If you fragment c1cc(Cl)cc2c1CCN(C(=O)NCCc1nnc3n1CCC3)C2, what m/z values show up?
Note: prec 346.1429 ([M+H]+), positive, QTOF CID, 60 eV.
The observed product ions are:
179.0935 : 93.4 <C8H11N4O+>; 176.0273 : 4.7 <C10H7ClN+>; 159.0682 : 2.5; 151.0620 : 7.0 <C6H7N4O+>; 141.0572 : 2.5 <C10H7N+>; 140.0507 : 2.3 <C10H6N+>;
136.0877 : 100.0 <C7H10N3+>; 123.0796 : 68.2; 108.0561 : 21.3 <C5H6N3+>
Ion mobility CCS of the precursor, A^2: 187.9
